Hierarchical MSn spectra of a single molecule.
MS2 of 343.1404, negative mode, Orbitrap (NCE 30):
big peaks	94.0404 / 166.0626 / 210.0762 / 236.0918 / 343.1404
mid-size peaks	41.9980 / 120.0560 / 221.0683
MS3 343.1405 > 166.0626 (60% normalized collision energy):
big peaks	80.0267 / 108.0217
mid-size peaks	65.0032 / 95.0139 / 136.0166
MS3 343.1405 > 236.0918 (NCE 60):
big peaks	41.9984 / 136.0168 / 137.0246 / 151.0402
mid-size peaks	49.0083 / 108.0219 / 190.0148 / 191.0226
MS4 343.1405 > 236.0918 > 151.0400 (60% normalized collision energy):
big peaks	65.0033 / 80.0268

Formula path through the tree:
C17H19N4O4- -(C5H5N3)-> C12H14NO4- -(C4H7NO)-> C8H7O3-
adduct: [M-H]-
formula: C17H20N4O4
smiles: COc1cc(C(=O)NC2CN(c3cnccn3)C2)cc(OC)c1OC
name: 3,4,5-trimethoxy-N-[1-(pyrazin-2-yl)azetidin-3-yl]benzamide
